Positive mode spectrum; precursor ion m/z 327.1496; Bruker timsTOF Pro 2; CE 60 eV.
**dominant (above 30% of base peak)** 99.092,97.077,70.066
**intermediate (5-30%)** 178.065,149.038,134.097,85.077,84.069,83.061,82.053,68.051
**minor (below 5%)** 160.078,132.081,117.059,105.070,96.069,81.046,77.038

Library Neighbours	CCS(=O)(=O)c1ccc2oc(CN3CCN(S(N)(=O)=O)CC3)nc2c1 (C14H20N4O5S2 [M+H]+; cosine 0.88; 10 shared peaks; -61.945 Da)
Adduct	[M+H]+
Neutral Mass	326.1413
Candidate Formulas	C9H17F3N8O2 (-1.0 ppm), C19H19FN2O2 (-2.2 ppm), C14H22N4O3S (+3.3 ppm), C17H24FO3P (-7.3 ppm), C16H23ClN2O3 (+8.0 ppm); 42 CHNOPSFCl formulas within 10 ppm
Formula	C14H22N4O3S
Fragments	99.092 C5H11N2+; 97.077 C5H9N2+; 70.066 C4H8N+
Smiles	c1c(C)cc(NC(=O)CN2CCN(S(N)(=O)=O)CC2)cc1C
